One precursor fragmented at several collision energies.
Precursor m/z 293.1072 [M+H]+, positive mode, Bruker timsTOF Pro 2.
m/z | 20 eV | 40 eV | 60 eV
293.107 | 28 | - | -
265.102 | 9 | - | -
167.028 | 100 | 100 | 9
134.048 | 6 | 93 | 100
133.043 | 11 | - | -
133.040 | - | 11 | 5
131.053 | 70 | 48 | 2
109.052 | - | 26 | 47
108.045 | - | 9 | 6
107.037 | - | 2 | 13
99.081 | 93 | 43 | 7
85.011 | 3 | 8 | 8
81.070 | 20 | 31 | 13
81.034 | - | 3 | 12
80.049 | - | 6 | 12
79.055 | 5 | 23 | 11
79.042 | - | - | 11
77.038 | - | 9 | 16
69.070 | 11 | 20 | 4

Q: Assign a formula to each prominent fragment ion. 131.053 C6H11OS+, 99.081 C6H11O+, 81.070 C6H9+, 79.055 C6H7+, 77.038 C6H5+, 69.070 C5H9+. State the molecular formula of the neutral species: C13H16N4O2S. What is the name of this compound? 4-(5-{[(oxan-4-yl)methyl]sulfanyl}-1H-1,2,3,4-tetrazol-1-yl)phenol. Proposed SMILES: C1(CSc2nnnn2-c2ccc(O)cc2)CCOCC1.
